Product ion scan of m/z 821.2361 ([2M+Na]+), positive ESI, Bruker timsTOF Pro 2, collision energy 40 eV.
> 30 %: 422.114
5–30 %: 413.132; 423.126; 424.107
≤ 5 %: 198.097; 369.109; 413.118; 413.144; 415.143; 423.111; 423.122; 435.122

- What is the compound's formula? C20H21N3O4S
